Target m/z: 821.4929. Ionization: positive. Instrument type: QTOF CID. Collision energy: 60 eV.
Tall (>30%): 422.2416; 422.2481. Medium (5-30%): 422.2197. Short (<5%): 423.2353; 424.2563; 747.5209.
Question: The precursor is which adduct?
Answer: [2M+Na]+
Question: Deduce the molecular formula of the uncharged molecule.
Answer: C23H33N3O3
